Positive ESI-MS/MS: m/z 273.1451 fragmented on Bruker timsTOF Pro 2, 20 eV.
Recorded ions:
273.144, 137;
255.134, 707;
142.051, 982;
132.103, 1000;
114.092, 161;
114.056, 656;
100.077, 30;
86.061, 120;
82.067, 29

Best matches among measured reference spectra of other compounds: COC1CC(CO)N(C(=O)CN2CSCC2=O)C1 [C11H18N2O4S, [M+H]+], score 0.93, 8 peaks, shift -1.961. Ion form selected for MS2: [M+H]+. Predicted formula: C12H20N2O5. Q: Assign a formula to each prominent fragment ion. 255.134 C12H19N2O4+; 142.051 C6H8NO3+; 132.103 C6H14NO2+. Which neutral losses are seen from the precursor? H2O (water) to 255.134. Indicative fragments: 100.077 = methylene-morpholinium. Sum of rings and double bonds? 4. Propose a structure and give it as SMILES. COC1CC(CO)N(C(=O)CN2CCOCC2=O)C1.
